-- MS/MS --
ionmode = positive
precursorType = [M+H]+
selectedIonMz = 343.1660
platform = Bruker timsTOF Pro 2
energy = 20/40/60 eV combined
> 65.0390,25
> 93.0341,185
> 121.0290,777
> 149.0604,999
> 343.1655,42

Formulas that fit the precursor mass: C19H22N2O4 (+2.2 ppm), C12H19FN8O3 (+6.7 ppm), C10H21F3N8S (+7.4 ppm); 56 CHNOPSFCl formulas within 10 ppm. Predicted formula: C19H22N2O4. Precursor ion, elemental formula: C19H23N2O4+. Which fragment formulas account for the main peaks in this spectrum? 149.0604 C9H9O2+, 121.0290 C7H5O2+, 93.0341 C6H5O+. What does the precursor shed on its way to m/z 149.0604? C10H14N2O2. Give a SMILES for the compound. CCOc1ccc(C(=O)N2CCC(NC(=O)c3ccoc3)CC2)cc1.
